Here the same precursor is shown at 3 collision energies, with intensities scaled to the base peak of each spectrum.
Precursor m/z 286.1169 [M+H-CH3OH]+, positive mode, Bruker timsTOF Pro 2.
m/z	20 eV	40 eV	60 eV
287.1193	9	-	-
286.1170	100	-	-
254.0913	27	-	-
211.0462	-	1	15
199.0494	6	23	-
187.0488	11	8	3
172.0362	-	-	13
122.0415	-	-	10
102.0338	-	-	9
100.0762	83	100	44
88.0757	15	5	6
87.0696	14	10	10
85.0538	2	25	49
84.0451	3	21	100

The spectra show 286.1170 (C13H15F3N3O+) as the strongest signal at low energy, with 84.0451 (C4H6NO+) taking its place at high energy.
Fragments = 254.0913 C12H11F3N3+, 211.0462 C10H6F3N2+, 199.0494 C9H6F3N2+, 187.0488 C8H6F3N2+, 100.0762 C5H10NO+, 88.0757 C4H10NO+, 87.0696 C4H9NO+, 85.0538 C4H7NO+
Formula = C14H18F3N3O2
Name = (2,2-dimethoxyethyl)(methyl){[5-(trifluoromethyl)-1H-1,3-benzodiazol-2-yl]methyl}amine
Smiles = COC(CN(C)Cc1nc2cc(C(F)(F)F)ccc2[nH]1)OC
